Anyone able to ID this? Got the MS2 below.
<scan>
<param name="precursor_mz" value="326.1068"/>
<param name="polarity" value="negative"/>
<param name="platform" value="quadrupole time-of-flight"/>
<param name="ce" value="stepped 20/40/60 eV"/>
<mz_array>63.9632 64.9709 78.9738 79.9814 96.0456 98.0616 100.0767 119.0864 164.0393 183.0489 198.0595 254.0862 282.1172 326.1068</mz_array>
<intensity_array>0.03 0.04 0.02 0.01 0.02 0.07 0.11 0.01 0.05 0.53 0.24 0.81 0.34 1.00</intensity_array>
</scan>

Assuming [M-H]-, subtracting the adduct gives 326.1068 + 1.0073 = 327.1141 Da for the neutral.
Of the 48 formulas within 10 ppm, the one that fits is C15H21NO5S (+0.1 ppm, RDBE 6).
My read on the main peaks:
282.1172 C14H20NO3S-, loss of carbon dioxide (CO2)
254.0862 C12H16NO3S-, loss of C3H4O2
198.0595 C9H12NO2S-, loss of C6H8O3
183.0489 C9H11O2S-, loss of C6H9NO3
164.0393 C5H10NO3S-, loss of C10H10O2
100.0767 C5H10NO-, loss of C10H10O4S
98.0616 C5H8NO-, loss of C10H12O4S
All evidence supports C15H21NO5S with the connectivity CC(C)c1ccc(C(=O)O)cc1S(=O)(=O)N1CCC(O)C1C.
